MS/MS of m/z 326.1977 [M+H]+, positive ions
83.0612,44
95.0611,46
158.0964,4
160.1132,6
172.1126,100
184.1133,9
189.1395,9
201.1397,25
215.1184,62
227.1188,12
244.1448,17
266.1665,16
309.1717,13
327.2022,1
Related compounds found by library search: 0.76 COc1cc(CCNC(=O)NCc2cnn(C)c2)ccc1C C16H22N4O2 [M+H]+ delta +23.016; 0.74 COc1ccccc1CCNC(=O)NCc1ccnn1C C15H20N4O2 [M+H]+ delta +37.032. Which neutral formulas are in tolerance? C18H23N5O (+0.5 ppm), C17H28ClN3O (-5.1 ppm), C12H25F2N5O3 (-6.5 ppm), C13H29FN3O3P (-8.1 ppm), C15H27N5OS (-9.9 ppm); 21 CHNOPSFCl formulas within 10 ppm. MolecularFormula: C18H23N5O. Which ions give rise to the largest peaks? 215.1184 C13H15N2O+, 172.1126 C12H14N+, 95.0611 C5H7N2+. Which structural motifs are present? urea, benzene ring, indole, pyrazole. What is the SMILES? CCc1cccc2c(CCNC(=O)NCc3cnn(C)c3)c[nH]c12. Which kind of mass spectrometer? Bruker timsTOF Pro 2. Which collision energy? 20 eV. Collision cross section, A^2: 171.9.
